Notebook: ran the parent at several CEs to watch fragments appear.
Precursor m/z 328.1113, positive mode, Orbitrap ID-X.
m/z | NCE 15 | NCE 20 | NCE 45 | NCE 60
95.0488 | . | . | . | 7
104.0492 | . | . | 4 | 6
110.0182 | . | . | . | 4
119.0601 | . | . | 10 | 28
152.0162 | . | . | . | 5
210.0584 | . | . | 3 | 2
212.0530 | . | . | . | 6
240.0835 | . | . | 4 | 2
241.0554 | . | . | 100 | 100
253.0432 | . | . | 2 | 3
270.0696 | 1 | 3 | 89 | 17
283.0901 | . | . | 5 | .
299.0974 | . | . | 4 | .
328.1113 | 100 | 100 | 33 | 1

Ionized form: [M+H]+
Write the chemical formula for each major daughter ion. 270.0696 C14H12N3OS+
Which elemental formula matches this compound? C17H17N3O2S
What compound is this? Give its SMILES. C1(C)(C)Cc2c(sc3nc(-c4ccccc4)n(N)c(=O)c23)CO1
